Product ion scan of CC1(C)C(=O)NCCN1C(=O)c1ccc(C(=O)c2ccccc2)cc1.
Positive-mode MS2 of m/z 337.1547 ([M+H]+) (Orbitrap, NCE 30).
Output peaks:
58.0651 = 7, 84.0807 = 3, 105.0335 = 8, 209.0598 = 25, 252.1018 = 100
309.1599 = 8
